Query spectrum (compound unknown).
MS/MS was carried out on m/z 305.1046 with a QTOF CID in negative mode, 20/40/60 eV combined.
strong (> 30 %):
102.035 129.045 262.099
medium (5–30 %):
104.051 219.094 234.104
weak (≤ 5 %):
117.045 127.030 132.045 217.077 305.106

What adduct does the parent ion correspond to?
[M-H]-
Which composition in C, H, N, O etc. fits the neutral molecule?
C17H14N4O2
2D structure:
N(C(=O)c1cnc2ccccc2n1)C(C(N)=O)c1ccccc1
